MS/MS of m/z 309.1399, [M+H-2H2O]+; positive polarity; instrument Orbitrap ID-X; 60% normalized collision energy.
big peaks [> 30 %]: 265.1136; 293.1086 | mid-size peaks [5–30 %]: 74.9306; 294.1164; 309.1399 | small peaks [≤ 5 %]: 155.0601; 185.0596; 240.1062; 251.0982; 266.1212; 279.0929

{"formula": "C22H20N2O2", "precursor_ion": "C22H17N2+", "smiles": "N(C(=O)C1CC(=O)N(c2ccccc2C)C1)c1ccc2ccccc2c1"}
